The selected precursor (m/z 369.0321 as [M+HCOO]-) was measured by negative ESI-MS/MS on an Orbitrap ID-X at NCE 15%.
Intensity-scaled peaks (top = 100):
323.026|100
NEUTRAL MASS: 324.0335
PRECURSOR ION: C15H14ClN2O5S-
FRAGMENTS: 323.026 C14H12ClN2O3S-
NEUTRAL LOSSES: CH2O2 (formic acid from the adduct) to 323.026
FORMULA: C14H13ClN2O3S
RDBE: 9
GROUPS: amide, sulfonamide, benzene ring, aryl chloride
NAME: 2-chloro-N-(4-sulfamoylbenzyl)benzamide
SMILES: NS(=O)(=O)c1ccc(CNC(=O)c2ccccc2Cl)cc1
